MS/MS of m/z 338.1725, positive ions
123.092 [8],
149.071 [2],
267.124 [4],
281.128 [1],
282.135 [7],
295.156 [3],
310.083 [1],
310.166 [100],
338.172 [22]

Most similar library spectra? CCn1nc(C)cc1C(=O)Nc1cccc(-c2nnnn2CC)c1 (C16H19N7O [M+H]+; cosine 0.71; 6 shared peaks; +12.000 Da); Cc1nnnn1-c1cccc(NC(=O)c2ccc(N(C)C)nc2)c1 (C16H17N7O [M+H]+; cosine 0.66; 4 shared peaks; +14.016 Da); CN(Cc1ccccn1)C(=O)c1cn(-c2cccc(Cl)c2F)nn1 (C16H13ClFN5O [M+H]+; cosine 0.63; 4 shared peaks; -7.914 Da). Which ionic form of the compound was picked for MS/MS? [M+H]+. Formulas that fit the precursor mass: C17H19N7O (+0.3 ppm), C13H24FN3O6 (+0.9 ppm), C14H20FN7O2 (-3.0 ppm), C15H24N5O2P (-4.6 ppm); 19 CHNOPSFCl formulas within 5 ppm. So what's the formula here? C17H19N7O. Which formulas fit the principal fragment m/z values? 123.092 C7H11N2+. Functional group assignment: amide, benzene ring, imidazole. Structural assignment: CCn1nnnc1-c1cccc(NC(=O)c2cnc3n2CCCC3)c1. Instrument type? Orbitrap ID-X. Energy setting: NCE 20%.
